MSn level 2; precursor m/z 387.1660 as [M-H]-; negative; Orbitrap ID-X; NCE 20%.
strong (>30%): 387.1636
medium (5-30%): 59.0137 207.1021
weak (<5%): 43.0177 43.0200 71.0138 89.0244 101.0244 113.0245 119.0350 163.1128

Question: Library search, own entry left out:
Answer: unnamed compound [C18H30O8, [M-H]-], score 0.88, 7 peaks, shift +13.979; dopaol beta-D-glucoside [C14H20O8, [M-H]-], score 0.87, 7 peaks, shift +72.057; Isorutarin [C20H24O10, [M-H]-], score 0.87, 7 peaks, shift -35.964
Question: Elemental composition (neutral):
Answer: C18H28O9
Question: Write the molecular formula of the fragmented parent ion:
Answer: C18H27O9-
Question: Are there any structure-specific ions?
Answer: 59.0137 = acetate or sugar cross-ring ion
Question: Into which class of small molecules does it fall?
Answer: Lipids and lipid-like molecules > Fatty Acyls > Fatty acyl glycosides
Question: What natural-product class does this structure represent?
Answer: Fatty acids / Fatty acyl glycosides
Question: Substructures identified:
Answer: carboxylic acid; ketone; alcohol; glycoside
Question: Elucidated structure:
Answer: O=C(O)CC1CCC(=O)C1CC=CCCOC1OC(CO)C(O)C(O)C1O
Question: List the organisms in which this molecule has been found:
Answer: Solanum tuberosum, Origanum vulgare and others
